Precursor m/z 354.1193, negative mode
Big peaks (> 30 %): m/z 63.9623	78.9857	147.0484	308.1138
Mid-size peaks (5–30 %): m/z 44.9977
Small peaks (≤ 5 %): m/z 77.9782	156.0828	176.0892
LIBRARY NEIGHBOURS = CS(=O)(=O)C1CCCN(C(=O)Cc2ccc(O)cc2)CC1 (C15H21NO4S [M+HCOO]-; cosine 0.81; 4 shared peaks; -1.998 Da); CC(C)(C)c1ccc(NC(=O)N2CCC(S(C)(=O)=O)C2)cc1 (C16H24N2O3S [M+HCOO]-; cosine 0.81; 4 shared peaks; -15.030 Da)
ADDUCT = [M+HCOO]-
CANDIDATE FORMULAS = C13H21F2NO3S (+0.2 ppm), C9H20N5O5P (+2.9 ppm), C12H20FNO7 (-4.2 ppm); 15 CHNOPSFCl formulas within 5 ppm
FORMULA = C13H21F2NO3S
SMILES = O=C(CS(=O)(=O)C1CCCC1)NC1CCC(F)(F)CC1
INSTRUMENT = Orbitrap ID-X, MSn scans merged into one pseudo-MS2
COLLISION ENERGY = merged NCE 15/20/40/60
